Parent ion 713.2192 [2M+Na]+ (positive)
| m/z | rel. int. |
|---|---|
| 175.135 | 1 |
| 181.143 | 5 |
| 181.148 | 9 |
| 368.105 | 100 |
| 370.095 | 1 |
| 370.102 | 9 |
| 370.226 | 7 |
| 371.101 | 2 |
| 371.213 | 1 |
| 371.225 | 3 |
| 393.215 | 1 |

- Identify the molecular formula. C17H19N3O3S
- Connectivity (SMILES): Cc1ccc(C(=O)N2CCc3ccc(S(=O)(=O)N(C)C)cc32)cn1
- Name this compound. N,N-dimethyl-1-(6-methylpyridine-3-carbonyl)-2,3-dihydro-1H-indole-6-sulfonamide
- MS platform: Bruker timsTOF Pro 2
- Energy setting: 40 eV
- Collision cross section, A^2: 252.0
